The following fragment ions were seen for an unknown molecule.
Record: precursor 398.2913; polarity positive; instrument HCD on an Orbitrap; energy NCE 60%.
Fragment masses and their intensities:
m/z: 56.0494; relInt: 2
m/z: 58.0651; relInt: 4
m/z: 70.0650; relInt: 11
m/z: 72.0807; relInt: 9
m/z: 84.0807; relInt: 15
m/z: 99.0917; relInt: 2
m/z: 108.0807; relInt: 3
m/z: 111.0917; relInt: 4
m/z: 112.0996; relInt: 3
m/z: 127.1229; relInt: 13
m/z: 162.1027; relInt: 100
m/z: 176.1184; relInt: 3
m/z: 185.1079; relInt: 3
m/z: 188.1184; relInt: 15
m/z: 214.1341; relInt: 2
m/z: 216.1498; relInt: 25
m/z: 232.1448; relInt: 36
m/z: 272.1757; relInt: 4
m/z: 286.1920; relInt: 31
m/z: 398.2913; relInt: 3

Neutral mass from [M+H]+: 398.2913 - 1.0073 = 397.2840 Da.
A 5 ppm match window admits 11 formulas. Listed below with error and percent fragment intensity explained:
C23H35N5O -0.3 ppm, 100%
C15H37ClFN9 -1.1 ppm, 46%
C20H36FN5O2 -3.2 ppm, 60%
C21H40N3O2P -4.5 ppm, 60%
In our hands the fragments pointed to C23H35N5O: -0.3 ppm, RDBE 9.
Fragment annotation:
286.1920 C17H24N3O+, loss of C6H12N2
232.1448 C13H18N3O+, loss of C10H18N2
216.1498 C13H18N3+, loss of C10H18N2O
188.1184 C11H14N3+, loss of C12H22N2O
162.1027 C9H12N3+, loss of C14H24N2O
127.1229 C7H15N2+, loss of C16H21N3O
84.0807 C5H10N+, loss of C18H26N4O; tetrahydropyridinium (piperidine type)
72.0807 C4H10N+, loss of C19H26N4O
70.0650 C4H8N+, loss of C19H28N4O
Structural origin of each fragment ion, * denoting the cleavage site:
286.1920 *CC#CCOC1CCN(c2ncnc3c2CCCC3)CC1
232.1448 *OC1CCN(c2ncnc3c2CCCC3)CC1
216.1498 *C1CCN(c2ncnc3c2CCCC3)CC1
127.1229 *CN1CCN(CC)CC1
Match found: C23H35N5O / CCN1CCN(CC#CCOC2CCN(c3ncnc4c3CCCC4)CC2)CC1
